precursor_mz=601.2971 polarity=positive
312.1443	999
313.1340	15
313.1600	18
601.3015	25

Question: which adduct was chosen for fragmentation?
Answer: [2M+Na]+
Question: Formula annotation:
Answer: C14H19N5O2
Question: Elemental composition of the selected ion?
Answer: C28H38N10NaO4+
Question: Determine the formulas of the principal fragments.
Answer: 312.1443 C14H19N5NaO2+
Question: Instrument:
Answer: Bruker timsTOF Pro 2
Question: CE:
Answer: stepped 20/40/60 eV
Question: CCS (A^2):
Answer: 243.3
